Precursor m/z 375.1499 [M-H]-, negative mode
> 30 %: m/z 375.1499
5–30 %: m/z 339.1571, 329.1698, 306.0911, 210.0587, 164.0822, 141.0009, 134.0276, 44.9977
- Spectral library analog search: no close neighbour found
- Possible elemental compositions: C18H24N4O3S (+0.7 ppm), C15H22F2N4O5 (+3.6 ppm), C12H27Cl2FN6O2 (+4.0 ppm); 50 CHNOPSFCl formulas within 5 ppm
- Which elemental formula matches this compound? C18H24N4O3S
- Assign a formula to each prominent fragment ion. 210.0587 C10H12NO2S-, 164.0822 C8H10N3O-, 141.0009 C6H5O2S-
- Identify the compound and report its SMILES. Cn1cc(CCCNC(=O)c2cccc(S(=O)(=O)N3CCCC3)c2)cn1
- Instrument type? Orbitrap ID-X
- Collision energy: 20% (normalized)
